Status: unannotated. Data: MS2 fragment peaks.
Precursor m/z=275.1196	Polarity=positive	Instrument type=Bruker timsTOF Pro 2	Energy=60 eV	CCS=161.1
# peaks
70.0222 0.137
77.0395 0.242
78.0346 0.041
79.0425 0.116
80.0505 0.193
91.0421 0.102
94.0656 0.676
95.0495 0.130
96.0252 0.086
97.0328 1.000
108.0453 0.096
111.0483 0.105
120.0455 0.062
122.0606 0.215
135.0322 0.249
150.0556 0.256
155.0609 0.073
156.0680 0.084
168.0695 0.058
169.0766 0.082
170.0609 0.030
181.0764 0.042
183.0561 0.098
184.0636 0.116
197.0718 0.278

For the [M+H]+ case the neutral comes to 275.1196 - 1.0073 = 274.1123 Da.
24 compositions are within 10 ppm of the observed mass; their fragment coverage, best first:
C15H15FN2O2 +2.1 ppm, 100%
C10H18N4O3S +8.6 ppm, 97%
C10H16ClFN6 +5.2 ppm, 93%
Top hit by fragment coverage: C15H15FN2O2 [+2.1 ppm, RDBE 9]
The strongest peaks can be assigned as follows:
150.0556 C8H8NO2+, loss of C7H8FN
122.0606 C7H8NO+, loss of C8H8FNO
97.0328 C5H4FN+, loss of C10H12NO2
95.0495 C6H7O+, loss of C9H9FN2O
94.0656 C6H8N+, loss of C9H8FNO2
Candidate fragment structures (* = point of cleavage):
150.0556 *Oc1ccccc1N(C)C(*)=O
122.0606 *Oc1ccccc1N(*)C
97.0328 *c1ccncc1F
95.0495 *Oc1ccccc1*
Hit: N-(2-ethoxyphenyl)-3-fluoro-N-methylpyridine-4-carboxamide, C15H15FN2O2, CCOc1ccccc1N(C)C(=O)c1ccncc1F
